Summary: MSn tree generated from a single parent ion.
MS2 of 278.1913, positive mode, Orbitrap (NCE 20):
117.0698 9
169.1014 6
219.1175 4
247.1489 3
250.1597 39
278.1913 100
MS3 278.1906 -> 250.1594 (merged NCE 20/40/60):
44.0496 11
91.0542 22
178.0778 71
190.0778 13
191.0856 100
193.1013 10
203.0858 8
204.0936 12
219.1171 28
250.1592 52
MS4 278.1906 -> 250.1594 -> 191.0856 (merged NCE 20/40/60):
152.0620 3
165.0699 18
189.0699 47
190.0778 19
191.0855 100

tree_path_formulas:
C20H24N+ -(C2H4)-> C18H20N+ -(C3H9N)-> C15H11+
Question: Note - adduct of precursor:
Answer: [M+H]+
Question: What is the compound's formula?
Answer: C20H23N
Question: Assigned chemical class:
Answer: Benzenoids / Anthracenes
Question: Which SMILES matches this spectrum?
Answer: CNCCCC12CCC(c3ccccc31)c1ccccc12
Question: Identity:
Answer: maprotiline
